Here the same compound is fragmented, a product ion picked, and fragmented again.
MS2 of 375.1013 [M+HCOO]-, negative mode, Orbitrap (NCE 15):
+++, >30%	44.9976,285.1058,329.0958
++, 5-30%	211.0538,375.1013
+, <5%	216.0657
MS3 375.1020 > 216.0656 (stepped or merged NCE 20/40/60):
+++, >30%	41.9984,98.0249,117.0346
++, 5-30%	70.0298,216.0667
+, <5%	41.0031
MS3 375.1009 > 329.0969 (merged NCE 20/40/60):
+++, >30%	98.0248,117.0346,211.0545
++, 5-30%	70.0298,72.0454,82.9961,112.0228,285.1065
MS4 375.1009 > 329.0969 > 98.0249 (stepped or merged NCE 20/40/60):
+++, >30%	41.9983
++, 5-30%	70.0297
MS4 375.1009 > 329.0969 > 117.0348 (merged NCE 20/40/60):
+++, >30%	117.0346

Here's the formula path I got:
C18H19N2O5S- -(C6H9NO2S)-> C12H10NO3-
C18H19N2O5S- -(CH2O2)-> C17H17N2O3S- -(C13H13NOS)-> C4H4NO2-
C18H19N2O5S- -(CH2O2)-> C17H17N2O3S- -(C9H12N2O2S)-> C8H5O-
{"formula": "C17H18N2O3S", "smiles": "CC(O)(CNC(=O)NCc1cccs1)c1cc2ccccc2o1"}
